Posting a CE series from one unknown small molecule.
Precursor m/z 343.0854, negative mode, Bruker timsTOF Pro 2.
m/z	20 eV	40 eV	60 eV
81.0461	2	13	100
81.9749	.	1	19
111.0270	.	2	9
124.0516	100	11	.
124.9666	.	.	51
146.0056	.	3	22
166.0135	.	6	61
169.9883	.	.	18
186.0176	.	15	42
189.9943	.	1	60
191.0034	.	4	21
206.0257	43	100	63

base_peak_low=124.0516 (C5H6N3O-); base_peak_high=81.0461 (C4H5N2-)
- Adduct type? [M-H]-
- Assigned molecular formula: C14H15F3N4OS
- SMILES: O=C(Cc1ccn[nH]1)N1CCCC(c2nc(C(F)(F)F)cs2)C1
